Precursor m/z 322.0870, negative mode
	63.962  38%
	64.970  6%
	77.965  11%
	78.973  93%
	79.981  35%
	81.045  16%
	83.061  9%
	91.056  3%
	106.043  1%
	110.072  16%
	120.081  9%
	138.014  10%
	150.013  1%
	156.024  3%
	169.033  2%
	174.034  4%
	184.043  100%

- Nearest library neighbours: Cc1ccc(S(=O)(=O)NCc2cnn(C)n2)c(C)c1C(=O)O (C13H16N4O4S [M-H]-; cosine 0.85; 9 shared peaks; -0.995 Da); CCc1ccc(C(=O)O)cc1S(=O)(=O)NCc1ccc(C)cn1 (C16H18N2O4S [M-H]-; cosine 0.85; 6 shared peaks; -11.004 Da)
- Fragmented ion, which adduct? [M-H]-
- What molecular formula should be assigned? C14H17N3O4S
- Which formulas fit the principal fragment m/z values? 184.043 C8H10NO2S-; 81.045 C4H5N2-; 79.981 H2NO2S-; 78.973 HNO2S-; 63.962 O2S-
- Enter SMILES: CCc1ccc(C(=O)O)cc1S(=O)(=O)NCc1cnn(C)c1
- Instrument: Bruker timsTOF Pro 2
- Collision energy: 60 eV
- CCS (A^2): 171.4
